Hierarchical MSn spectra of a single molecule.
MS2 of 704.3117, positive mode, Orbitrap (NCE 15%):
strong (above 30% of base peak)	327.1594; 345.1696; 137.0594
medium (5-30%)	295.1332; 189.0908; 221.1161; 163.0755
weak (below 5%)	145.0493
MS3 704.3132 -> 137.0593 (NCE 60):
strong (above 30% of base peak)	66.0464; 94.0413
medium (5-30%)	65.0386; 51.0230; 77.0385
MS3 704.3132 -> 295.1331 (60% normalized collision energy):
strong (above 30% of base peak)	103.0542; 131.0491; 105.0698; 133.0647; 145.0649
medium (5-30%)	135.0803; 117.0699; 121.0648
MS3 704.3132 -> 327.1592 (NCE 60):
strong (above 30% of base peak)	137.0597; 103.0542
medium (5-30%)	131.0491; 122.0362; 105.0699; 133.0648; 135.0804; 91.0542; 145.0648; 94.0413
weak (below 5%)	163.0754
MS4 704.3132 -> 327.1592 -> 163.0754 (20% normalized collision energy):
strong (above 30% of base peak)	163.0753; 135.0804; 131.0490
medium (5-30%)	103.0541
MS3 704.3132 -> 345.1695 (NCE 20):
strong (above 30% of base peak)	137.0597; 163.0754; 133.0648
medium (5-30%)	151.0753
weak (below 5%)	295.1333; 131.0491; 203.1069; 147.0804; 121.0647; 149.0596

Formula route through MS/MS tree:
C32H50NO16+ -(C24H41NO14)-> C8H9O2+
C32H50NO16+ -(C13H31NO13)-> C19H19O3+
C32H50NO16+ -(C12H27NO12)-> C20H23O4+ -(C10H12O2)-> C10H11O2+
C32H50NO16+ -(C12H25NO11)-> C20H25O5+
{"adduct": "[M+NH4]+", "formula": "C32H46O16", "smiles": "COc1cc(CC(COC2OC(CO)C(O)C(O)C2O)C(COC2OC(CO)C(O)C(O)C2O)Cc2ccc(O)c(OC)c2)ccc1O", "name": "Secoisolariciresinol diglucoside"}
